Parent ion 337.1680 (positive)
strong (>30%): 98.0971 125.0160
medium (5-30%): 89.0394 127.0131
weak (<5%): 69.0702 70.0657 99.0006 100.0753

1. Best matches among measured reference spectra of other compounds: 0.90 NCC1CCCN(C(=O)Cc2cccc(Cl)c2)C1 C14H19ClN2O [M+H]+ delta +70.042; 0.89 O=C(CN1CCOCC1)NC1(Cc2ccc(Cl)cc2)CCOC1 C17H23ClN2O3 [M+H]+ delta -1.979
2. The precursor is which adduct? [M+H]+
3. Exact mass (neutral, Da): 336.1605
4. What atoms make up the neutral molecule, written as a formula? C18H25ClN2O2
5. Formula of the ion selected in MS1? C18H26ClN2O2+
6. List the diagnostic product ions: 125.0160 = chlorobenzyl
7. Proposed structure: O=C(Cc1ccc(Cl)cc1)N1CCC(CN2CCOCC2)CC1
8. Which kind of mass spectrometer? Bruker timsTOF Pro 2
9. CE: 60 eV
10. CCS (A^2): 173.2
